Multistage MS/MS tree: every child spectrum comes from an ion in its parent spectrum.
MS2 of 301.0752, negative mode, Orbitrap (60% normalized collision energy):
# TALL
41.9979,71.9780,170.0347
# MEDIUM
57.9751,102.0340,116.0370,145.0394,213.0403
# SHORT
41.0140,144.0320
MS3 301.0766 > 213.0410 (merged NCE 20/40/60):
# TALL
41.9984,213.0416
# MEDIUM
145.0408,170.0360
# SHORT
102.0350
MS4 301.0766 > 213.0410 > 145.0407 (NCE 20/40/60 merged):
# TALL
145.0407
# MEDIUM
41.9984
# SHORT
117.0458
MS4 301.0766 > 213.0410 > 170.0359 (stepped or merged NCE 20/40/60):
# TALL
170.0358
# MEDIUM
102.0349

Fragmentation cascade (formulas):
C14H13N4O2S- -(C4H8S)-> C10H5N4O2- -(CHNO)-> C9H4N3O-
adduct	[M-H]-
formula	C14H14N4O2S
smiles	CCCCSc1nc(=O)c2nc3ccccc3c(=O)n2[nH]1
